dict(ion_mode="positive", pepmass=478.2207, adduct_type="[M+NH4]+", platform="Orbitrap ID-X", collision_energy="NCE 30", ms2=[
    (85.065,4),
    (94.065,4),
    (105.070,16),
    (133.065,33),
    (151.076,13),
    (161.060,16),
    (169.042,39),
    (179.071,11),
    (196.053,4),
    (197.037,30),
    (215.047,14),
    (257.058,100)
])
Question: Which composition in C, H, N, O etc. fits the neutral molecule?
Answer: C22H33ClO8
Question: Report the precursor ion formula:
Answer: C22H37ClNO8+
Question: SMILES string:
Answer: CC(C)CC(=O)OCC1=COC(OC(=O)CC(C)C)C2C1CC(OC(C)=O)C2(O)CCl
Question: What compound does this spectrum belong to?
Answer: Chlorovaltrate K
